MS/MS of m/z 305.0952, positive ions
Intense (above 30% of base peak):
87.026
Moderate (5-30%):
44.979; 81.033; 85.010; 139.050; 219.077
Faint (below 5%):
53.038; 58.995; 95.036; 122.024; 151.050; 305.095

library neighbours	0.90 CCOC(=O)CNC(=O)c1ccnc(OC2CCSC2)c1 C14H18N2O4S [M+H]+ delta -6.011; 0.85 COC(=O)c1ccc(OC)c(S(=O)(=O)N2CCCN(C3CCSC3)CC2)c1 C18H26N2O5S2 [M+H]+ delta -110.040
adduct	[M+H]+
formula	C15H16N2O3S
smiles	O=C(NCc1ccco1)c1ccnc(OC2CCSC2)c1
instrument	Orbitrap ID-X, MSn scans merged into one pseudo-MS2
collision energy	stepped or merged NCE 15/20/40/60
